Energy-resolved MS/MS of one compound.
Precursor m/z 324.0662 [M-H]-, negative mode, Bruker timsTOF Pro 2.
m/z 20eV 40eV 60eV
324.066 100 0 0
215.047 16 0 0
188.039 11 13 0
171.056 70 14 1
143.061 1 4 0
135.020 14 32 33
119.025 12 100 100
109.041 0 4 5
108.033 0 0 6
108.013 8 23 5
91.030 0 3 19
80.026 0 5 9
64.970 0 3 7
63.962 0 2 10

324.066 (C13H14N3O5S-) is most intense at low collision energy but is overtaken by 119.025 (C6H3N2O-) at high collision energy.
{"fragments": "215.047 C11H7N2O3-, 188.039 C7H10NO3S-, 171.056 C10H7N2O-, 135.020 C6H3N2O2-, 119.025 C6H3N2O-, 108.013 C2H6NO2S-, 91.030 C5H3N2-, 63.962 O2S-", "formula": "C13H15N3O5S", "smiles": "C(=O)(Nc1ccncc1O)c1cc(S(=O)(=O)N(C)C)oc1C"}
